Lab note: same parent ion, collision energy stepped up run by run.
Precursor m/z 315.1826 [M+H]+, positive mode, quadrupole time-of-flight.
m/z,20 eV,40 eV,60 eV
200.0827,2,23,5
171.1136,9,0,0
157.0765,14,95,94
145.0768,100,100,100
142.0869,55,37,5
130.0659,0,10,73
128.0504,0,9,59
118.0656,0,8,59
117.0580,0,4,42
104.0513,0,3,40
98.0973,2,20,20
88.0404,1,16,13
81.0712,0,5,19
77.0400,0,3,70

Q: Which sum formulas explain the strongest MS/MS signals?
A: 200.0827 C11H10N3O+; 157.0765 C10H9N2+; 145.0768 C9H9N2+; 142.0869 C7H12NO2+; 128.0504 C9H6N+; 104.0513 C7H6N+; 98.0973 C6H12N+; 81.0712 C6H9+
Q: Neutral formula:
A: C17H22N4O2
Q: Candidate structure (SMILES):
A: O=C(NCc1cnn(-c2ccccc2)c1)N1CCCC(CO)C1
